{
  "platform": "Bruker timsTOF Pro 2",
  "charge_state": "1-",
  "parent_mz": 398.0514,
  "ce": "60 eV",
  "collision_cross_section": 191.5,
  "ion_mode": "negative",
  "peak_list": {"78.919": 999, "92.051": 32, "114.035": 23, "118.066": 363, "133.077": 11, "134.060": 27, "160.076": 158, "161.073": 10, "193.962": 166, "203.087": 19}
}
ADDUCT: [M-H]-
FORMULA: C19H18BrN3O2
NAME: 5-bromo-N-[1-(3-acetamidophenyl)ethyl]-1H-indole-2-carboxamide
SMILES: CC(=O)Nc1cccc(C(C)NC(=O)c2cc3cc(Br)ccc3[nH]2)c1
